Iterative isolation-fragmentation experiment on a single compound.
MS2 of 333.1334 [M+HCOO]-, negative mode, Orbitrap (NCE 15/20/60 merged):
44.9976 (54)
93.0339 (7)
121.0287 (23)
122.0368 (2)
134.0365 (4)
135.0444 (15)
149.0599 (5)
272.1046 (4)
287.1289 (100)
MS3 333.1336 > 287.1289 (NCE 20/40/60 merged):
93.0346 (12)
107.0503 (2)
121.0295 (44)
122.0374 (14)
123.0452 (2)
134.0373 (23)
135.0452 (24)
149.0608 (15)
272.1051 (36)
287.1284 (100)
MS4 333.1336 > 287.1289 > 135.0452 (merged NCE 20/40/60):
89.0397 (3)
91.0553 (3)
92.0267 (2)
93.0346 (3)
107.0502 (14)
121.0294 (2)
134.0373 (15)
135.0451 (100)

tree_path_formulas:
C18H21O6- -(CH2O2)-> C17H19O4- -(C9H12O2)-> C8H7O2-
- From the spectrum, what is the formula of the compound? C17H20O4
- Output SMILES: COc1ccc(CCC(O)c2cccc(O)c2)cc1OC
- Annotated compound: (R)-3-(3-(3,4-DIMETHOXYPHENYL)-1-HYDROXYPROPYL)PHENOL
